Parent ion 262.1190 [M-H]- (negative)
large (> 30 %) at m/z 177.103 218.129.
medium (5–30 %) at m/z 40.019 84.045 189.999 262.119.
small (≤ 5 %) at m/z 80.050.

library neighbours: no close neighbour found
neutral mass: 263.1270
formula: C13H17N3O3
fragments: 218.129 C12H16N3O-; 84.045 C4H6NO-; 80.050 C5H6N-; 40.019 C2H2N-
groups: carboxylic acid; amide; piperidine; pyrazole
smiles: O=C(O)c1cc(C2CCN(C(=O)C3CC3)CC2)[nH]n1
instrument: Orbitrap ID-X
collision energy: 20% (normalized)
